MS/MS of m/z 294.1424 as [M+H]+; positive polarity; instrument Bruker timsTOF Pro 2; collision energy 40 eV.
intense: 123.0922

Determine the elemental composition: C15H17F2N3O
Which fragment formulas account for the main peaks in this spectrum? 123.0922 C7H11N2+
Q: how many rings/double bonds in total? 8
What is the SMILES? Cc1nn(C)c(C)c1CCC(=O)Nc1ccc(F)c(F)c1
